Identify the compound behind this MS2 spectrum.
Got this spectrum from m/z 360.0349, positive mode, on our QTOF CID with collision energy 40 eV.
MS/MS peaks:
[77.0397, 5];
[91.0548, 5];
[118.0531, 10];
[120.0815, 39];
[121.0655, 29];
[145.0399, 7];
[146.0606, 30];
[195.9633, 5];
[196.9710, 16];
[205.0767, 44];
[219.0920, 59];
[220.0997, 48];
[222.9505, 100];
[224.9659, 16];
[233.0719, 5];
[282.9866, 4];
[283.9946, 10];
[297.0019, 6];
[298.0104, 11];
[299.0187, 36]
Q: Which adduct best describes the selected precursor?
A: [M+H]+
Q: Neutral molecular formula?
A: C16H14BrN3O2
Q: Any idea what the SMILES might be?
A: O=C(NCc1cccc(CO)c1)c1c[nH]c2ncc(Br)cc12
Q: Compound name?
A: 5-bromo-N-{[3-(hydroxymethyl)phenyl]methyl}-1H-pyrrolo[2,3-b]pyridine-3-carboxamide
